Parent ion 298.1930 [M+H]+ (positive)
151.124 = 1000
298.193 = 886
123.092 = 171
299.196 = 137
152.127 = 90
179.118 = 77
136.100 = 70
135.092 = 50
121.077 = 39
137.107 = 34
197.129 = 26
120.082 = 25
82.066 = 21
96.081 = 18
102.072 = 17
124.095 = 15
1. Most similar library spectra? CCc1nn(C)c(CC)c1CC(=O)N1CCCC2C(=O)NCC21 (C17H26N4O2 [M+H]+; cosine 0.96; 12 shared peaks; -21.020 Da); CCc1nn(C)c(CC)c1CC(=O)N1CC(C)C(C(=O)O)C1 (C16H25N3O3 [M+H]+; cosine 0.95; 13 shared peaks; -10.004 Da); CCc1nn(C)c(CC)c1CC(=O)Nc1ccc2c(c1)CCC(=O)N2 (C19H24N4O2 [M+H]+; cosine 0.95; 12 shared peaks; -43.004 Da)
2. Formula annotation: C15H24FN3O2
3. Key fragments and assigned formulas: 179.118 C10H15N2O+, 151.124 C9H15N2+, 136.100 C8H12N2+, 135.092 C8H11N2+, 123.092 C7H11N2+
4. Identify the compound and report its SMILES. n1c(CC)c(CC(=O)N2CC(F)CC2CO)c(CC)n1C
5. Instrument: Bruker timsTOF Pro 2
6. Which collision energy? stepped 20/40/60 eV
7. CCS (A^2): 172.7
